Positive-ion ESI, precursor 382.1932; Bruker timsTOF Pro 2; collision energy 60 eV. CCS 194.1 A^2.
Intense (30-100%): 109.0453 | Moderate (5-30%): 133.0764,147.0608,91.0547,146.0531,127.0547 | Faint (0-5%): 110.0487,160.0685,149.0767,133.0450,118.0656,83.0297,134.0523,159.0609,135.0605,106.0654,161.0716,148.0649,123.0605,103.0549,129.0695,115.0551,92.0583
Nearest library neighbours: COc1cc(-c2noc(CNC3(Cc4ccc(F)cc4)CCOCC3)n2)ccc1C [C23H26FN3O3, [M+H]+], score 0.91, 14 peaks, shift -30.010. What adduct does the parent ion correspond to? [M+H]+. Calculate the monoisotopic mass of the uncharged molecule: 381.1853. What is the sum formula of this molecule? C22H24FN3O2. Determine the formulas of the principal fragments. 147.0608 C10H8F+; 133.0764 C8H9N2+; 109.0453 C7H6F+. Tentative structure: Cc1ccc(-c2noc(CNC3(Cc4ccc(F)cc4)CCOCC3)n2)cc1. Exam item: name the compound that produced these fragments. 4-[(4-fluorophenyl)methyl]-N-{[3-(4-methylphenyl)-1,2,4-oxadiazol-5-yl]methyl}oxan-4-amine.
